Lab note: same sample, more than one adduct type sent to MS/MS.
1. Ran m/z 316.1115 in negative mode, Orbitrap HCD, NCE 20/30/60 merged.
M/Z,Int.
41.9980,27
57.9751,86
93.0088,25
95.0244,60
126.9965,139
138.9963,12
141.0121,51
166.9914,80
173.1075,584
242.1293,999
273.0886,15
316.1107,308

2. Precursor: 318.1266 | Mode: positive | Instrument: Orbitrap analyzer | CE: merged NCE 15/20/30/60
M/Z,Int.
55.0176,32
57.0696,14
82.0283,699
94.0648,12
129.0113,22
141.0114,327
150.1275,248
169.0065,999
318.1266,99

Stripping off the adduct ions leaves 317.1188 from 316.1115 as [M-H]-, 317.1193 from 318.1266 as [M+H]+.
MolecularFormula:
C16H19N3O2S
Interpreted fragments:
from the [M-H]- precursor, 166.9914 C6H3N2O2S-; 141.0121 C5H5N2OS-; 126.9965 C4H3N2OS-; 95.0244 C4H3N2O-; 57.9751 CNS-
Structure, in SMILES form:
CC(C)(C)c1ccc(NC(=O)CSc2nccc(=O)[nH]2)cc1
